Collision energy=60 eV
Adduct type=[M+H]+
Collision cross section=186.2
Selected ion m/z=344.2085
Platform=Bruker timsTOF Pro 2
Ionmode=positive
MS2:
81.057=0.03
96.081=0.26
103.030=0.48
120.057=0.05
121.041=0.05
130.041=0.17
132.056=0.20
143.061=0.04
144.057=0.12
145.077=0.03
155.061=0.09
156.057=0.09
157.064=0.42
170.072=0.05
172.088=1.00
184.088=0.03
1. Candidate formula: C18H25N5O2
2. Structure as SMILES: C1C(CNc2ccc(C#N)cn2)CCN1CC(=O)N1CCOC(C)C1
3. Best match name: 6-[({1-[2-(2-methylmorpholin-4-yl)-2-oxoethyl]pyrrolidin-3-yl}methyl)amino]pyridine-3-carbonitrile
